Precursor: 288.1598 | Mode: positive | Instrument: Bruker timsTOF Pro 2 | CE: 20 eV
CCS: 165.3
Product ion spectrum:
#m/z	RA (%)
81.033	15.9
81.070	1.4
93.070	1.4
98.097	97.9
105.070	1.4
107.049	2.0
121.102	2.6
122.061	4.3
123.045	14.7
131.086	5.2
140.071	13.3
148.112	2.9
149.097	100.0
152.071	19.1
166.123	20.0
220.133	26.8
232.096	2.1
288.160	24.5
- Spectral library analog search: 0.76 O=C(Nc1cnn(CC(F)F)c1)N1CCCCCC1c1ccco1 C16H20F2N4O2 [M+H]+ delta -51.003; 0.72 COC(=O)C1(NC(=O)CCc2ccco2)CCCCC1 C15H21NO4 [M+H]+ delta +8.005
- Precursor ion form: [M+H]+
- From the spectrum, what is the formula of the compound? C17H21NO3
- Connectivity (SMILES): CC1CCN(C(=O)CCc2ccco2)C(c2ccco2)C1
- Identity: 3-(furan-2-yl)-1-[2-(furan-2-yl)-4-methylpiperidin-1-yl]propan-1-one
